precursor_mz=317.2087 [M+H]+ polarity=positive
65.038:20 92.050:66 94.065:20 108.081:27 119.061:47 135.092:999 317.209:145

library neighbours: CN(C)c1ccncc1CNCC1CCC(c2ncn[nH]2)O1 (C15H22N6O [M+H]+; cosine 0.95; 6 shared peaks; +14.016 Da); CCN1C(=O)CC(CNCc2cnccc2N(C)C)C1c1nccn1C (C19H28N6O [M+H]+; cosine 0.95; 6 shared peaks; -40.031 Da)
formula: C16H24N6O
smiles: C(C)n1cnnc1C1CN(Cc2cnccc2N(C)C)CCO1
instrument: Bruker timsTOF Pro 2
collision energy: 20/40/60 eV combined
ccs: 171.3
